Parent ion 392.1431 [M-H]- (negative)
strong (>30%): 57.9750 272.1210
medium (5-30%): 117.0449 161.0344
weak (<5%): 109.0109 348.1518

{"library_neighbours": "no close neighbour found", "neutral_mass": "393.1511", "formula": "C22H23N3O2S", "neutral_losses": "CO2 (carbon dioxide) to 348.1518", "smiles": "Cc1cccc(NC2=NC(=S)N(c3cccc(C(=O)O)c3)C23CCCCC3)c1", "instrument": "Orbitrap ID-X", "collision_energy": "45% (normalized)"}
